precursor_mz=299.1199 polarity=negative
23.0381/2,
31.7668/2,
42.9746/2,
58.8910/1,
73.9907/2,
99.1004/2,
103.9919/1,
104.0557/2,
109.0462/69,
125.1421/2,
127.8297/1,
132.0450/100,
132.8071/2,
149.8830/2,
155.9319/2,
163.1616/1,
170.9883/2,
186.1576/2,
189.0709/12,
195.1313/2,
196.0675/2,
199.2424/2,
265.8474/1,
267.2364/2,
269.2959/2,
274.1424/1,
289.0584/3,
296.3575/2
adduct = [M-H]-
formula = C17H17FN2O2
precursor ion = C17H16FN2O2-
fragments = 132.0450 C8H6NO-; 109.0462 C7H6F-
name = 3-(5-fluoro-2-methylbenzamido)-N,2-dimethylbenzamide
smiles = CNC(=O)c1cccc(NC(=O)c2cc(F)ccc2C)c1C
instrument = Bruker timsTOF Pro 2
collision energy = 40 eV
ccs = 192.8
